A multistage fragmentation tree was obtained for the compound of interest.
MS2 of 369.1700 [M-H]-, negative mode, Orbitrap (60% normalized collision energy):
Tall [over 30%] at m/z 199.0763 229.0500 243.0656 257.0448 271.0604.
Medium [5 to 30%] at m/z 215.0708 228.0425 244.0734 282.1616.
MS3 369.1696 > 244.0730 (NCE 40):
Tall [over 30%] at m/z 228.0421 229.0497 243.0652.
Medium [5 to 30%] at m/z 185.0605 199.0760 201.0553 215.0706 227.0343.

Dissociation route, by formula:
C22H25O5- -(C8H13O)-> C14H12O4-
Formula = C22H26O5
Class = Organoheterocyclic compounds > Naphthofurans
Smiles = COC1=C(C)C(=O)c2c(cc(O)c3c2OC(C)C3(C)CCC=C(C)C)C1=O
Name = Furaquinocin C
